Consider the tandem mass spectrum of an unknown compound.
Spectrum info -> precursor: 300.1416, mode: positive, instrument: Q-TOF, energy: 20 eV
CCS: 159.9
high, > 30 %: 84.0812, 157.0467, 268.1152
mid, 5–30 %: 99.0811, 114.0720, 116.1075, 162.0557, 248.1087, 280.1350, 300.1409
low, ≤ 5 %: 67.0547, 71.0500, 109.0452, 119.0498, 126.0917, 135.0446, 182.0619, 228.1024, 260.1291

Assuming [M+H]+, subtracting the adduct gives 300.1416 - 1.0073 = 299.1343 Da for the neutral.
26 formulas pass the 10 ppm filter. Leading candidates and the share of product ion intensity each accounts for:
C8H19F2N7OS +1.1 ppm, 84%
C15H19F2NO3 +3.4 ppm, 95%
C18H18FNO2 +7.2 ppm, 85%
C8H16F3N7O2 +8.6 ppm, 82%
The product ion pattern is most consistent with C15H19F2NO3 (mass error +3.4 ppm, RDBE 6).
Annotated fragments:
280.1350 C15H19FNO3+, loss of hydrogen fluoride (FH)
268.1152 C14H16F2NO2+, loss of methanol (CH4O)
248.1087 C14H15FNO2+, loss of CH5FO
157.0467 C8H7F2O+, loss of C7H13NO2
135.0446 C8H7O2+, loss of C7H13F2NO
116.1075 C6H14NO+, loss of C9H6F2O2
99.0811 C6H11O+, loss of C9H9F2NO2
84.0812 C5H10N+, loss of C10H10F2O3
67.0547 C5H7+, loss of C10H13F2NO3
Everything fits 2-[2-(difluoromethoxy)phenyl]-N-[(1R,2S)-2-(methoxymethyl)cyclobutyl]acetamide, C15H19F2NO3, SMILES COCC1CCC1NC(=O)Cc1ccccc1OC(F)F.
Some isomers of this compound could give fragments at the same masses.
